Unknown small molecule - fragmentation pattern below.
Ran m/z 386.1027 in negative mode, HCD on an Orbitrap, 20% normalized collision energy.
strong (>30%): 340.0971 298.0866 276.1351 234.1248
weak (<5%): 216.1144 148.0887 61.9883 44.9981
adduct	[M+HCOO]-
neutral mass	341.1045
precursor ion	C15H20N3O7S-
fragments	340.0971 C14H18N3O5S-, 298.0866 C12H16N3O4S-, 276.1351 C14H18N3O3-, 234.1248 C12H16N3O2-, 216.1144 C12H14N3O-
neutral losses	CH2O2 (formic acid from the adduct) to 340.0971
formula	C14H19N3O5S
rdbe	7
groups	ester; amide; aniline nitrogen; sulfonamide; benzene ring
smiles	CC(=O)OC(C)(C)C(=O)Nc1ccc2c(c1)N(C)S(=O)(=O)N2C
